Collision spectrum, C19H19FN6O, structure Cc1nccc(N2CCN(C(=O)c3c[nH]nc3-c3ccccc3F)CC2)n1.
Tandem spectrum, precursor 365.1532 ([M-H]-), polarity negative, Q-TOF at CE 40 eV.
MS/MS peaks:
High [over 30%]: m/z 134.073 [C7H8N3-], 210.068 [C12H8N3O-], 365.154 [C19H18FN6O-]
Mid [5 to 30%]: m/z 108.057 [C5H6N3-], 161.053 [C9H6FN2-], 168.033, 177.115 [C9H13N4-], 183.057 [C11H7N2O-], 184.052 [C10H6N3O-], 187.032 [C10H4FN2O-], 345.148 [C19H17N6O-]
Low [up to 5%]: m/z 107.061 [C6H7N2-], 169.041 [C10H5N2O-], 197.061
CCS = 190.9
